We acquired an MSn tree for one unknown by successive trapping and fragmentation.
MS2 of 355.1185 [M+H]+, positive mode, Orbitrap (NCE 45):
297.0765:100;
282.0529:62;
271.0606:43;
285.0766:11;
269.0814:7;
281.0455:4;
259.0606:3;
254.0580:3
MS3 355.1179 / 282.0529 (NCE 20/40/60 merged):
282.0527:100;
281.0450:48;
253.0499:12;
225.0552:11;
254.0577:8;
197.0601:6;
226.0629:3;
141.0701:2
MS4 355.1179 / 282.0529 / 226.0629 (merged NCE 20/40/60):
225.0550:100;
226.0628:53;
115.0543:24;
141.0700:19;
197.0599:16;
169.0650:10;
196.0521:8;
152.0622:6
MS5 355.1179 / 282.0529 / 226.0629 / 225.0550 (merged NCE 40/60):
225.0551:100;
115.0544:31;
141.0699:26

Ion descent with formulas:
C20H19O6+, minus C4H9O gives C16H10O5+, minus C2O2 gives C14H10O3+, minus H gives C14H9O3+
Formula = C20H18O6
Class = Organoheterocyclic compounds > Benzopyrans > 1-benzopyrans
Name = Chaetoxanthone B
Smiles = O1C2CCCC1(C)Oc1cc3oc4cccc(OC)c4c(=O)c3c(O)c12
